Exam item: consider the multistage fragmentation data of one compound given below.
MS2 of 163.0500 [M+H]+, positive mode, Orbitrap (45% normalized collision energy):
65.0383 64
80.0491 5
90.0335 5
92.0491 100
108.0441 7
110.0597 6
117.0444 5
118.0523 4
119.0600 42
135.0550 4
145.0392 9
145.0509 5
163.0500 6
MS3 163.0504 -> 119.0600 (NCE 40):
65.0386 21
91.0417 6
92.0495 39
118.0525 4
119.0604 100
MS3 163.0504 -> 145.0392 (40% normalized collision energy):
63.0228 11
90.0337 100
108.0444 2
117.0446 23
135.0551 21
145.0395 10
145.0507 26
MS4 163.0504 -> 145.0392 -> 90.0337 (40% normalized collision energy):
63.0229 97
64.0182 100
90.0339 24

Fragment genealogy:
C8H7N2O2+ -(CO2)-> C7H7N2+
C8H7N2O2+ -(H2O)-> C8H5N2O+ -(C2HNO)-> C6H4N+
{"formula": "C8H6N2O2", "smiles": "O=C(O)c1ccc2[nH]ncc2c1", "name": "1H-indazole-5-carboxylic Acid"}
